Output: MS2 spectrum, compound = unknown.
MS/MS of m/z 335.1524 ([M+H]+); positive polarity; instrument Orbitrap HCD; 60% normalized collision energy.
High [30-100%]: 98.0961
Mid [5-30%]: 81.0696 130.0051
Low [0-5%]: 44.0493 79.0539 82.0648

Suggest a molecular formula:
C18H23ClN2O2
Detected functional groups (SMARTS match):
amide, pyridine, piperidine, aryl chloride
Compound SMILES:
O=C(C1CC=CCC1)N1CCC(COc2ccncc2Cl)CC1
